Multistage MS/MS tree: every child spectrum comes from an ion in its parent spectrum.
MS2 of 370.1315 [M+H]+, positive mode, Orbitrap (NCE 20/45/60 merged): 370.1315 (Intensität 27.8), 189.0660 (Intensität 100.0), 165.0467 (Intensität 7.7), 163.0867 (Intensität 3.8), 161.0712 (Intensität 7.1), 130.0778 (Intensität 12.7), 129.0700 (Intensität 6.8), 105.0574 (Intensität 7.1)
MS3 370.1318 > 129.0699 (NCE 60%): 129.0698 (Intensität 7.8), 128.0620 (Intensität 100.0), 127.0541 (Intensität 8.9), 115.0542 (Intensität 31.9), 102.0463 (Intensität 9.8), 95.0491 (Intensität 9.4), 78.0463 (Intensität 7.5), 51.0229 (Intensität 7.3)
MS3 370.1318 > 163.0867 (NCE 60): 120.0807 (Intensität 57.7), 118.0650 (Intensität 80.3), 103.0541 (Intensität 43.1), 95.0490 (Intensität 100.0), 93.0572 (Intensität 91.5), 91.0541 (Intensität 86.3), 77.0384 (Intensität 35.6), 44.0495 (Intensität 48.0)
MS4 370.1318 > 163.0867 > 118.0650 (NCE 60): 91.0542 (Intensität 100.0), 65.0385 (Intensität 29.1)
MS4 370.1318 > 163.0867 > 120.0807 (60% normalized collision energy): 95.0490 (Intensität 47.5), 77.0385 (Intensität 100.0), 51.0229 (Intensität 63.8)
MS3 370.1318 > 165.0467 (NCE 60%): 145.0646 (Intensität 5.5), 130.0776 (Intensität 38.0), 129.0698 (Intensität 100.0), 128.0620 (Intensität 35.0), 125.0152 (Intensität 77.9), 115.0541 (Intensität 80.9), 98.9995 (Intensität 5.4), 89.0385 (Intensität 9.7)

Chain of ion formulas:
C20H21ClN3O2+ -(C10H12ClN3O2)-> C10H9+
C20H21ClN3O2+ -(C11H10ClNO)-> C9H11N2O+ -(CH3NO)-> C8H8N+
C20H21ClN3O2+ -(C11H10ClNO)-> C9H11N2O+ -(CHNO)-> C8H10N+
C20H21ClN3O2+ -(C10H11N3O2)-> C10H10Cl+
{"formula": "C20H20ClN3O2", "smiles": "c1(C(=O)N2CCCC2c2cccc(Cl)c2)ccc(N2CCNC2=O)cc1"}
